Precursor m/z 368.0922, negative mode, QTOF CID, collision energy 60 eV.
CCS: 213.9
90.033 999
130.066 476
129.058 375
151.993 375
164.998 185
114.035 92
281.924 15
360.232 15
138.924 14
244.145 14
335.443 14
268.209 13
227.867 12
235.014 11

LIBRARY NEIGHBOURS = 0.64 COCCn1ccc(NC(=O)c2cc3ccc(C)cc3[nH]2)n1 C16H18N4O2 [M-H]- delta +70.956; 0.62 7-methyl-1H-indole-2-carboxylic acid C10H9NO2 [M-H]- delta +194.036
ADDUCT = [M-H]-
FORMULA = C18H16ClN5O2
FRAGMENTS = 151.993 C7H3ClNO-; 114.035 C8H4N-; 90.033 C6H4N-
SMILES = n1(-c2cccc(C)c2)cc(C(=O)Nc2cc(C(=O)NC)ccc2Cl)nn1
NAME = N-[2-chloro-5-(methylcarbamoyl)phenyl]-1-(3-methylphenyl)-1H-1,2,3-triazole-4-carboxamide
